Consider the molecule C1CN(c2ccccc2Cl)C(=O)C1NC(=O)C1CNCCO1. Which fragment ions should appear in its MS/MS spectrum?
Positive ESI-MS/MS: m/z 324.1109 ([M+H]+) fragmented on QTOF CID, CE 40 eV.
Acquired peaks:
{"mz": [86.0607, 140.0269, 211.0642], "i": [50, 100, 7]}
CCS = 171.4
